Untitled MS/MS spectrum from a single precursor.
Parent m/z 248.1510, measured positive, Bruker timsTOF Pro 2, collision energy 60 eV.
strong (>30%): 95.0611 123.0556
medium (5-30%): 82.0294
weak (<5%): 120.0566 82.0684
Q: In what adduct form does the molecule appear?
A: [M+H]+
Q: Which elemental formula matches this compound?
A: C12H17N5O
Q: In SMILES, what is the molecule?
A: O=C(c1cnn(C)c1C)N(C)Cc1cnn(C)c1
